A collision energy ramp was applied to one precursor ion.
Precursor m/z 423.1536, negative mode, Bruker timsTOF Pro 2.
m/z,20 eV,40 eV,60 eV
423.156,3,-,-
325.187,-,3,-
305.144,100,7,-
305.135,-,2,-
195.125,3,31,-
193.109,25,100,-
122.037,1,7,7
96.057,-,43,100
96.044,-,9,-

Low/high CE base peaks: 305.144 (C15H21N4OS-) / 96.057 (C4H6N3-).
Precursor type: [M-H]-
Major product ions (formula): 305.144 C15H21N4OS-, 96.057 C4H6N3-
MolecularFormula: C19H28N4O3S2
SMILES: Cc1cc(NC(=O)CN(Cc2ccc(C)s2)C(C)C)n(C2CCS(=O)(=O)C2)n1
